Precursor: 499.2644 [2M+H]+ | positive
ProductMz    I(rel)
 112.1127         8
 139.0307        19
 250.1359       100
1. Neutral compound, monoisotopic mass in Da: 249.1277
2. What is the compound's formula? C13H16FN3O
3. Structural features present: urea; pyridine; pyrrolidine; aryl fluoride
4. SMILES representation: O=C(Nc1ccc(F)nc1)N1CCC2(CCC2)C1
5. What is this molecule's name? N-(6-fluoropyridin-3-yl)-6-azaspiro[3.4]octane-6-carboxamide
6. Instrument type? Bruker timsTOF Pro 2
7. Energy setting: 40 eV
8. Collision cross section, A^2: 224.7
